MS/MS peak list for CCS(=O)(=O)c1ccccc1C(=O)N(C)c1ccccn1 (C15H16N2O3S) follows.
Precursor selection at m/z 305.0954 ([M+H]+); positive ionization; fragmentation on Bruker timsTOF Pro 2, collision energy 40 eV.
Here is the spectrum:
Abundant (>30%) at m/z 168.9957 [C7H5O3S+].
Less abundant (5-30%) at m/z 104.0259 [C7H4O+], 170.9924.
Low abundance (<5%) at m/z 97.0109 [C5H5S+], 113.0057 [C5H5OS+], 121.0283, 141.0003 [C6H5O2S+], 197.0272 [C9H9O3S+].
Collision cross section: 162.9
